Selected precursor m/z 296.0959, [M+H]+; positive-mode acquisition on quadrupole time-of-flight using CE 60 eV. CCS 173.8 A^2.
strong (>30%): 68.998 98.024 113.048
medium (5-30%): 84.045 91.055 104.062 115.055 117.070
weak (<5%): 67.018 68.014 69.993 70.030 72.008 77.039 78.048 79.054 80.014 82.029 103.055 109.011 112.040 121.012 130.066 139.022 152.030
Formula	C14H17NO4S
Groups	methoxy, benzene ring
Smiles	COc1cc(CS(=O)(=O)c2ccc(C(C)C)cc2)on1
